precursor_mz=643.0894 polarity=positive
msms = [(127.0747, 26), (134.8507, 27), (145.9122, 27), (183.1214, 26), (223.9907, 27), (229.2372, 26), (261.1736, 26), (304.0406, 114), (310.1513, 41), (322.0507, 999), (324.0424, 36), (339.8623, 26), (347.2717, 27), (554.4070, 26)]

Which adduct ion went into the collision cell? [2M+H]+. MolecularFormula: C13H11N3O5S. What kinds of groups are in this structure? carboxylic acid; amide; sulfone; benzene ring; pyrimidine. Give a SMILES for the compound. CS(=O)(=O)c1cc(NC(=O)c2cncnc2)cc(C(=O)O)c1. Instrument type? Bruker timsTOF Pro 2. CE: 20/40/60 eV combined. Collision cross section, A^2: 288.3.
